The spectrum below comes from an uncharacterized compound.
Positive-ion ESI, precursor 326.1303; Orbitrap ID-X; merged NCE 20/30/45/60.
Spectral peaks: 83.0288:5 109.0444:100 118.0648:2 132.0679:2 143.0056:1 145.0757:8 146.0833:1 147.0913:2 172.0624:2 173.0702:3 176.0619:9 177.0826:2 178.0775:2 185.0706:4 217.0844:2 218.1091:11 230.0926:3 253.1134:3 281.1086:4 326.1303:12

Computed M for [M+H]+: 326.1303 - 1.0073 = 325.1230
Mass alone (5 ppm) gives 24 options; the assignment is C18H16FN3O2, error +1.1 ppm, RDBE 12.
Which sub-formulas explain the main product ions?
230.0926 C12H12N3O2+, loss of C6H5F
185.0706 C11H9N2O+, loss of C7H8FNO
173.0702 C10H9N2O+, loss of C8H8FNO
145.0757 C9H9N2+, loss of C9H8FNO2
109.0444 C7H6F+, loss of C11H11N3O2; fluorobenzyl
Fragment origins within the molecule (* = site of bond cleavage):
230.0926 *CNC(=O)C(=O)Nc1ccc2[nH]c(C)cc2c1
173.0702 *C(=O)Nc1ccc2[nH]c(C)cc2c1
145.0757 *Nc1ccc2[nH]c(C)cc2c1
109.0444 *Cc1ccc(F)cc1
The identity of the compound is Cc1cc2cc(NC(=O)C(=O)NCc3ccc(F)cc3)ccc2[nH]1, formula C18H16FN3O2.
